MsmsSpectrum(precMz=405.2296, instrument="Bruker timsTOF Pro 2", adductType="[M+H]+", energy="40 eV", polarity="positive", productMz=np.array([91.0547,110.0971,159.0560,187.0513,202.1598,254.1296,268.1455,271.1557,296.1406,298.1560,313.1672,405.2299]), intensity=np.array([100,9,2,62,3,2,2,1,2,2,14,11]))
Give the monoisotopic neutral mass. 404.2212. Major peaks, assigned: 313.1672 C17H21N4O2+; 187.0513 C10H7N2O2+; 91.0547 C7H7+. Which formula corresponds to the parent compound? C24H28N4O2. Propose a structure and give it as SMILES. Cc1nc(-c2cccc(C(=O)NCCC3CC(C)N(Cc4ccccc4)C3)c2)no1.
